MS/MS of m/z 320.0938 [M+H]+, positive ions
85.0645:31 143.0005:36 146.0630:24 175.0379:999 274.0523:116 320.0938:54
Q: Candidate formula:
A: C11H18ClN5O2S
Q: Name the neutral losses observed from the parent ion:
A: C2H6O (ethanol) to 274.0523
Q: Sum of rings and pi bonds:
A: 5
Q: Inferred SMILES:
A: CCOCCCNC(=S)NNC(=O)c1nn(C)cc1Cl
Q: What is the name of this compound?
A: 2-[(4-chloro-1-methyl-1H-pyrazol-3-yl)carbonyl]-N-(3-ethoxypropyl)hydrazinecarbothioamide
Q: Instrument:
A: Orbitrap ID-X
Q: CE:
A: NCE 15%
